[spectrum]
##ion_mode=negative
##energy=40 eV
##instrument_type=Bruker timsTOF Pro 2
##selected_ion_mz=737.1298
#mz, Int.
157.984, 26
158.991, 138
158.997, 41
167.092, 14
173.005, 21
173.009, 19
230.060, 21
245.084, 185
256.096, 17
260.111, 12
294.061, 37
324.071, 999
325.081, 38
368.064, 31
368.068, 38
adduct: [2M-H]-
formula: C16H16FNO6S
fragments: 324.071 C15H15FNO4S-; 294.061 C14H13FNO3S-
groups: carboxylic acid; methoxy; aniline nitrogen; sulfonamide; benzene ring; aryl fluoride
smiles: COc1ccc(N(C)S(=O)(=O)c2ccc(F)c(C(=O)O)c2)cc1OC
